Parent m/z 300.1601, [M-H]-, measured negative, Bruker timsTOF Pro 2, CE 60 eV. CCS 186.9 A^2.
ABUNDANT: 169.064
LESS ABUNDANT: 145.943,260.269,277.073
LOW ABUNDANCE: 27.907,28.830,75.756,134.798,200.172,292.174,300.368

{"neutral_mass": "301.1678", "formula": "C18H23NO3", "smiles": "CC1(C(=O)O)CCN(C(=O)C2(Cc3ccccc3)CCC2)C1", "name": "1-(1-benzylcyclobutanecarbonyl)-3-methylpyrrolidine-3-carboxylic acid"}
